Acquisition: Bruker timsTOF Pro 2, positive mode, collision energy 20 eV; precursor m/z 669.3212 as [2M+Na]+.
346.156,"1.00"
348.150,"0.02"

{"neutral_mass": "323.1667", "formula": "C16H25N3O2S", "precursor_ion": "C32H50N6NaO4S2+", "fragments": "346.156 C16H25N3NaO2S+"}
